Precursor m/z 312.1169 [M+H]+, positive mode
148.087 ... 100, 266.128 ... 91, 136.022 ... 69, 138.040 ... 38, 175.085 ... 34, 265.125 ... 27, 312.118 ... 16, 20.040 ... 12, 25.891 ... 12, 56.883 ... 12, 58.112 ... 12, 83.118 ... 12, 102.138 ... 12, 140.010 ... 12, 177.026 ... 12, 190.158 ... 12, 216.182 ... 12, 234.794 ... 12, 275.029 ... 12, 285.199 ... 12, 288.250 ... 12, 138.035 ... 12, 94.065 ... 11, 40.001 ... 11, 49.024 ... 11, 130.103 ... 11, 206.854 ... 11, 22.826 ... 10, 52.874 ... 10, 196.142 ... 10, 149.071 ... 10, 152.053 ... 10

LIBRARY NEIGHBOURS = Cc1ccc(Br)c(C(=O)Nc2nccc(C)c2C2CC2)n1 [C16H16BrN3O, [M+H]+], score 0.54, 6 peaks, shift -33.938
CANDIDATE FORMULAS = C13H20ClF2NO3 (-1.1 ppm), C17H17N3OS (+1.3 ppm), C11H19F2N3O3S (-6.1 ppm); 40 CHNOPSFCl formulas within 10 ppm
FORMULA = C17H17N3OS
SMILES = CSc1ccccc1NCc1noc(Cc2ccccc2)n1
INSTRUMENT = Bruker timsTOF Pro 2
COLLISION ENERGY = 20 eV
CCS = 238.5
